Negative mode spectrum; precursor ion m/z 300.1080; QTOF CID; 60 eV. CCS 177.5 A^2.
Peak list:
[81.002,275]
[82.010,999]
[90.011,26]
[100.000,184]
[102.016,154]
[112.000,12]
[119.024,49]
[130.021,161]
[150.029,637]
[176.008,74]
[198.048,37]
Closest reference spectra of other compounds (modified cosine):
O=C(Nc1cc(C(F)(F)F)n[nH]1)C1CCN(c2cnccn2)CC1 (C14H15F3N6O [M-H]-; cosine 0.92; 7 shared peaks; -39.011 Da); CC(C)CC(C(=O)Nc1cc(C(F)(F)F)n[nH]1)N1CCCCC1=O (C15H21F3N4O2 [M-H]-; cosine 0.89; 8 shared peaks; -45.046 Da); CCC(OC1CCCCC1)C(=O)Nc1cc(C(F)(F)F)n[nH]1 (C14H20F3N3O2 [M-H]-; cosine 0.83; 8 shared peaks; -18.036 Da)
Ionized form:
[M-H]-
Anyone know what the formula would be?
C12H14F3N5O
Precursor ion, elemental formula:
C12H13F3N5O-
Major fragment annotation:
176.008 C5HF3N3O-; 150.029 C4H3F3N3-; 130.021 C4H2F2N3-; 102.016 C4H2F2N-; 100.000 C4F2N-
Annotated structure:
Cc1nn(C)c(C)c1CC(=O)Nc1cc(C(F)(F)F)n[nH]1
